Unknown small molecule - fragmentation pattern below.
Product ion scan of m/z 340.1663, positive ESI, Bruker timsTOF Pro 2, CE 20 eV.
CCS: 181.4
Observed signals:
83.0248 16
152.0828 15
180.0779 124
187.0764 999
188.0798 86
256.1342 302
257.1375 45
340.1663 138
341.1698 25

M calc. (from [M+H]+): 340.1663 - 1.0073 = 339.1590 Da
Note: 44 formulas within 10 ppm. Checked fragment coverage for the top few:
C12H21N9OS +0.1 ppm, 98%
C16H22FN3O4 -1.2 ppm, 98%
C19H21N3O3 +2.2 ppm, 96%
C9H19F2N9O3 +3.3 ppm, 98%
Coverage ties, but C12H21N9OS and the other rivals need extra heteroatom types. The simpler C19H21N3O3 is right (+2.2 ppm; RDBE 11).
Fragment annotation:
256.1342 C16H18NO2+, loss of C3H4N2O
187.0764 C12H11O2+, loss of C7H11N3O
180.0779 C8H10N3O2+, loss of C11H12O
What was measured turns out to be c1cc(C)c2c(C)c(C(=O)N3CCCC3c3nc(C)no3)oc2c1C, i.e. C19H21N3O3.
